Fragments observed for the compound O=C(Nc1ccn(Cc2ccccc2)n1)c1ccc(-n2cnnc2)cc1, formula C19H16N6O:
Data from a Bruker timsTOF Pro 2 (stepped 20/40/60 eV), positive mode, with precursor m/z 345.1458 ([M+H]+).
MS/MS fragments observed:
high: 91.055 [C7H7+], 145.064, 345.146 [C19H17N6O+]
mid: 254.091 [C12H10N6O+]
low: 65.039, 76.031 [C6H4+], 118.053, 253.084 [C12H9N6O+], 300.125
